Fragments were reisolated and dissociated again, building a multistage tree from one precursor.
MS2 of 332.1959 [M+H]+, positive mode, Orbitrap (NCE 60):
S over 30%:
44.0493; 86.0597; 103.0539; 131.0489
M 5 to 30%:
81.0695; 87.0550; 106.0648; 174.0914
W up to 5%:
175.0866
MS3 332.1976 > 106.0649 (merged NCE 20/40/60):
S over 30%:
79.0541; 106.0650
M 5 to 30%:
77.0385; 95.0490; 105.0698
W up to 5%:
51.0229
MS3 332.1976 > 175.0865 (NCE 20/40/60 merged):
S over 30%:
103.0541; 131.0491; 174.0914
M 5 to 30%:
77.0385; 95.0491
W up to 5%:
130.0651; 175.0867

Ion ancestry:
C18H26N3O3+ -(C11H18N2O3)-> C7H8N+
C18H26N3O3+ -(C8H15NO2)-> C10H11N2O+
Neutral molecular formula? C18H25N3O3. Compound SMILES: C1CC(NC(=O)N2CCNC(=O)CC2c2ccccc2)CCC1O.
